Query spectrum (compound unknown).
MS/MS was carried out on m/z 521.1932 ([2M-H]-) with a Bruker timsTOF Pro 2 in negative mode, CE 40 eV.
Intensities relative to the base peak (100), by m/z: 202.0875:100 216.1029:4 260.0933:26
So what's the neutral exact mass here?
261.1001
Give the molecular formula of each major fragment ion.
260.0933 C14H14NO4-, 216.1029 C13H14NO2-, 202.0875 C12H12NO2-
Can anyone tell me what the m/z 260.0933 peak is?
C14H14NO4-
Which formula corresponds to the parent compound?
C14H15NO4
What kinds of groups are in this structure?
carboxylic acid; amide; benzene ring
In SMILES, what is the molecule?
O=C(O)COc1cccc(NC(=O)C2CC=CC2)c1
What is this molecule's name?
2-[3-(cyclopent-3-ene-1-amido)phenoxy]acetic acid
